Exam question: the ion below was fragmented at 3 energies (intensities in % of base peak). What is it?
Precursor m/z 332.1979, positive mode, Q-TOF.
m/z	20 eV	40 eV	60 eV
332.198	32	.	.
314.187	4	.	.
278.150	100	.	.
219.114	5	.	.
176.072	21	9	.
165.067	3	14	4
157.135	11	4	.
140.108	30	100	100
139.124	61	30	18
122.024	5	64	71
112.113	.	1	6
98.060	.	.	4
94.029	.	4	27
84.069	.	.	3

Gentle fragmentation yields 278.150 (C14H20N3O3+) as the main ion, while stronger fragmentation makes 140.108 (C8H14NO+) the main ion.
- Ionization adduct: [M+H]+
- Which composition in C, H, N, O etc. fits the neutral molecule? C18H25N3O3
- Molecular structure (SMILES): O(CC1CC1)c1ccc(C(=O)NCCN2CCCCCC2=O)cn1
